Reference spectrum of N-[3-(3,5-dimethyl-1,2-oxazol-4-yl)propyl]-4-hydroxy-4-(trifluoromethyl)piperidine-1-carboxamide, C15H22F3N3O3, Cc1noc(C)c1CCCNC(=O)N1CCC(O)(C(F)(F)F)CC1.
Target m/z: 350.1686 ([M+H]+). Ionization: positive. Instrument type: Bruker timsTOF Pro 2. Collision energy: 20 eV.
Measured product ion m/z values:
STRONG [over 30%]: 170.080 [C6H11F3NO+] / 350.169 [C15H23F3N3O3+] | MEDIUM [5 to 30%]: 155.119 [C8H15N2O+] / 181.098 / 196.059 [C7H9F3NO2+] | WEAK [up to 5%]: 152.069 [C6H9F3N+]
CCS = 174.6
